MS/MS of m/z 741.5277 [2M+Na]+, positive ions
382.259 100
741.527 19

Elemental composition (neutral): C20H33N5O. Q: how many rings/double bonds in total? 7. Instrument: Bruker timsTOF Pro 2. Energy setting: 20 eV. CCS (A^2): 280.8.
